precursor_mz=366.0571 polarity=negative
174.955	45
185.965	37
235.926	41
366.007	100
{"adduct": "[M+Cl]-", "neutral_mass": "331.0878", "candidate_formulas": "C17H17NO4S (-0.4 ppm), C14H15F2NO6 (+2.9 ppm), C12H20F3NO2S2 (-3.2 ppm); 35 CHNOPSFCl formulas within 5 ppm", "formula": "C17H17NO4S", "groups": "ester, amide, ketone, benzene ring, thiophene", "smiles": "CCC(=O)Nc1cc(C(=O)OCC(=O)c2cccs2)ccc1C", "instrument": "Orbitrap ID-X", "collision_energy": "20% (normalized)"}
